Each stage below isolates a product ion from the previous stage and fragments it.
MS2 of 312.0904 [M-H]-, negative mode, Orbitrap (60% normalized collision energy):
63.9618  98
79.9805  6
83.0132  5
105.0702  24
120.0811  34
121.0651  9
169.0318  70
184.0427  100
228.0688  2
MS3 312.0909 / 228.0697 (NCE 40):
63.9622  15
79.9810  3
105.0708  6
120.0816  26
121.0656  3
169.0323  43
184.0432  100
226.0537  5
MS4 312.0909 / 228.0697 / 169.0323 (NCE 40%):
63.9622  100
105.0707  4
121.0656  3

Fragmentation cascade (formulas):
C14H18NO5S-, minus C4H4O2 gives C10H14NO3S-, minus C2H5NO gives C8H9O2S-
Q: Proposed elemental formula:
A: C14H19NO5S
Q: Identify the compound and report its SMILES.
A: C(C(=O)O)C1CN(S(=O)(=O)c2ccc(C)c(C)c2)CCO1
